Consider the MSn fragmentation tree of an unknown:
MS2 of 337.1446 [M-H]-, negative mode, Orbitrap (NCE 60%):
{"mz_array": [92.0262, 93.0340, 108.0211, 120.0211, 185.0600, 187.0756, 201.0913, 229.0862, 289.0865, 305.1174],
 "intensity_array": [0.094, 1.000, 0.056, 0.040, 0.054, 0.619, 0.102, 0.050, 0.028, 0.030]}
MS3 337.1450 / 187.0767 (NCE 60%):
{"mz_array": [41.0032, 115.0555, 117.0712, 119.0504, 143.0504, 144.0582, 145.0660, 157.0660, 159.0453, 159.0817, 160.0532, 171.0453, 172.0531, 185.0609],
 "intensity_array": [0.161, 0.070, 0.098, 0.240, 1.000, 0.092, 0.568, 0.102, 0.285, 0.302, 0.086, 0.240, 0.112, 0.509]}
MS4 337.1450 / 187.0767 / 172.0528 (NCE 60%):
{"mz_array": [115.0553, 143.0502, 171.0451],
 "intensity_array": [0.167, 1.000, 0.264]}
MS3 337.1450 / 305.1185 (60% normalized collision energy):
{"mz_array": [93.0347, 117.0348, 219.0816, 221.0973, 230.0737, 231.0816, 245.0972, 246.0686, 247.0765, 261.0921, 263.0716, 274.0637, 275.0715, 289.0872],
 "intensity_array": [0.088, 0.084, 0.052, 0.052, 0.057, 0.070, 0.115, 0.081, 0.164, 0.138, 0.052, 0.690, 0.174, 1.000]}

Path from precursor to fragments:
C21H21O4-, minus C9H10O2 gives C12H11O2-, minus CH3 gives C11H8O2-
C21H21O4-, minus CH4O gives C20H17O3-
Formula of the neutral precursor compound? C21H22O4. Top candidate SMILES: C=C(C)C(C)c1cc(C=CC(=O)c2ccc(O)cc2)c(OC)cc1O. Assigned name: Licochalcone E.
